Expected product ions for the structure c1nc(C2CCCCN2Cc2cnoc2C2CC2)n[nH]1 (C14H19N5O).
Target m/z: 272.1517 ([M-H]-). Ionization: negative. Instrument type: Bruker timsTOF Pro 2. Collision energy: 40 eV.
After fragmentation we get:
mass	151.098	68.026	108.046	95.037
I(rel)	1.00	0.06	0.05	0.04
ann	C7H11N4-	C2H2N3-	C6H6NO-	C3H3N4-
CCS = 236.8
